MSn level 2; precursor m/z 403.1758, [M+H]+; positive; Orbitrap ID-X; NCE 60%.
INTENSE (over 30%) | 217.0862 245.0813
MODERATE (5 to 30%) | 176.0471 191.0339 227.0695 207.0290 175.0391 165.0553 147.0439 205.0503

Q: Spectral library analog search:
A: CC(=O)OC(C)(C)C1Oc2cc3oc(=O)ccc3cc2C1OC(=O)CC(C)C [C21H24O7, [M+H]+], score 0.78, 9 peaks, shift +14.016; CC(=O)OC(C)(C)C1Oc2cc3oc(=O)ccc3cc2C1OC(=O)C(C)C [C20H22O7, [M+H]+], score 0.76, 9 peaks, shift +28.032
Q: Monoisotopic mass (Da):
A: 402.1679
Q: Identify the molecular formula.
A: C22H26O7
Q: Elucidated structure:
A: CC(C)C(=O)OC1c2cc3ccc(=O)oc3cc2OC1C(C)(C)OC(=O)C(C)C
